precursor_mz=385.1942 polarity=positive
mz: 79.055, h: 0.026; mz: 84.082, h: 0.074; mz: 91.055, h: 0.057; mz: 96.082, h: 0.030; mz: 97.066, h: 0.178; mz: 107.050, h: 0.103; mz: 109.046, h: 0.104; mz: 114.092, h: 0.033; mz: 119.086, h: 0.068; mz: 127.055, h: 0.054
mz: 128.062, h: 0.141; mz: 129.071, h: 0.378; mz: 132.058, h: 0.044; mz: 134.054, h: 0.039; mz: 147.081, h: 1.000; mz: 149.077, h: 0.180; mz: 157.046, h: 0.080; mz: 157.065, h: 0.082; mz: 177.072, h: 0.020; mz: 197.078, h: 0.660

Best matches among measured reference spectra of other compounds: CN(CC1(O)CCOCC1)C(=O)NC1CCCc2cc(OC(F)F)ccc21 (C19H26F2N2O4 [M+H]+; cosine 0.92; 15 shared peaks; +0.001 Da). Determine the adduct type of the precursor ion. [M+H]+. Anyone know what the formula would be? C19H26F2N2O4. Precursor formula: C19H27F2N2O4+. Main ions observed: 197.078 C11H11F2O+; 157.065 C11H9O+; 157.046 C8H7F2O+; 128.062 C10H8+; 114.092 C6H12NO+; 107.050 C7H7O+; 97.066 C6H9O+; 84.082 C5H10N+. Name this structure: 1-[6-(difluoromethoxy)-1,2,3,4-tetrahydronaphthalen-1-yl]-3-[(4-methoxyoxan-4-yl)methyl]urea. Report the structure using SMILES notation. C1CC(CNC(=O)NC2CCCc3cc(OC(F)F)ccc32)(OC)CCO1. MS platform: Bruker timsTOF Pro 2. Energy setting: 60 eV. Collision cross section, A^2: 183.8.
